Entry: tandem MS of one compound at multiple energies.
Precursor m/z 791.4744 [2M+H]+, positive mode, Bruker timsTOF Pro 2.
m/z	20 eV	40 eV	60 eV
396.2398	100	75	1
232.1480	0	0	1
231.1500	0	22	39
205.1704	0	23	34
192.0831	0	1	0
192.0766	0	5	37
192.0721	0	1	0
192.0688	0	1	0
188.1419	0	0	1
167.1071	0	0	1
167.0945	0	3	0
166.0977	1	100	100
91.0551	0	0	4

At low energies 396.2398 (C22H30N5O2+) dominates the spectrum; 166.0977 (C8H12N3O+) does so at high energies.
formula	C22H29N5O2
smiles	CN(C)C(=O)c1cc(NC(=O)NCC2CCCN(Cc3ccccc3)C2)ccn1
name	4-({[(1-benzylpiperidin-3-yl)methyl]carbamoyl}amino)-N,N-dimethylpyridine-2-carboxamide
